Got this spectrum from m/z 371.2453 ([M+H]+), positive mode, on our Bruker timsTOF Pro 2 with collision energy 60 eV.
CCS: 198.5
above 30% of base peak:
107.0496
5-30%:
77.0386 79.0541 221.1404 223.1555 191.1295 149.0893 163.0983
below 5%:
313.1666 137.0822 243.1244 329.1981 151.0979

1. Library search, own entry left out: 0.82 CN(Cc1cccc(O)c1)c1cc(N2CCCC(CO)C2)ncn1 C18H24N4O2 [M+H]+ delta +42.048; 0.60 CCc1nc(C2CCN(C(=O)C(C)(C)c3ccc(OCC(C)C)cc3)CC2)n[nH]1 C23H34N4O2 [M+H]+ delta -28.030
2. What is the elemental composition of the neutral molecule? C21H30N4O2
3. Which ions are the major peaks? 107.0496 C7H7O+; 79.0541 C6H7+; 77.0386 C6H5+
4. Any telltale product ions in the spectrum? 77.0386 = phenyl
5. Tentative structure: CC(C)Oc1cccc(CN(C)c2cc(N3CCCC(CO)C3)ncn2)c1
6. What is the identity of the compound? (1-{6-[methyl({[3-(propan-2-yloxy)phenyl]methyl})amino]pyrimidin-4-yl}piperidin-3-yl)methanol
